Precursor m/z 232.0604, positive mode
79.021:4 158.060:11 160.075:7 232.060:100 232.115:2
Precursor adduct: [M+H]+. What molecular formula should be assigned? C12H9NO4. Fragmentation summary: 160.075 C10H10NO+; 158.060 C10H8NO+. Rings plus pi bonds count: 9. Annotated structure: O=C(O)c1cc(-c2ccc3c(c2)CCO3)on1. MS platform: Orbitrap ID-X. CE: NCE 20.
